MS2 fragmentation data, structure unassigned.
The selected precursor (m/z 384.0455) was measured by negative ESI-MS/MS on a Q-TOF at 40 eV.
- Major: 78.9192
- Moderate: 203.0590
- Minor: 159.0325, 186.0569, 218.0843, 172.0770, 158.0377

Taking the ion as [M-H]-, the neutral mass is 384.0455 + 1.0073 = 385.0528 Da.
Allowing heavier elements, C16H20BrNO5 fits at +0.8 ppm (RDBE 7).
So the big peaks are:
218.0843 C12H12NO3-, loss of C4H7BrO2
203.0590 C11H9NO3-, loss of C5H10BrO2
186.0569 C11H8NO2-, loss of C5H11BrO3
78.9192 Br-, loss of C16H19NO5; bromide
Final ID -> CCCOc1c(Br)cc(C(=O)N2CCCC2C(=O)O)cc1OC | C16H20BrNO5
